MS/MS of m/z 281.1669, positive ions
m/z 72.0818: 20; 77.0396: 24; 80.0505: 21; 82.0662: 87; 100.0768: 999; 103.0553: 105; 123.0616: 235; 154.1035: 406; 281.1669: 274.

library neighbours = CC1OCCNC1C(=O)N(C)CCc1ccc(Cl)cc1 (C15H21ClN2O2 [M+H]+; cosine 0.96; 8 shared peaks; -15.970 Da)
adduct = [M+H]+
neutral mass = 280.1587
candidate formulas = C17H25ClO (+0.8 ppm), C15H21FN2O2 (+3.3 ppm), C10H22ClFN6 (+6.3 ppm), C10H19F3N6 (-9.7 ppm), C10H24N4O3S (+9.7 ppm); 14 CHNOPSFCl formulas within 10 ppm
formula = C15H21FN2O2
fragments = 154.1035 C9H13FN+, 123.0616 C8H8F+, 100.0768 C5H10NO+, 82.0662 C5H8N+
smiles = CC1OCCNC1C(=O)N(C)CCc1ccc(F)cc1
instrument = Bruker timsTOF Pro 2
collision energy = stepped 20/40/60 eV
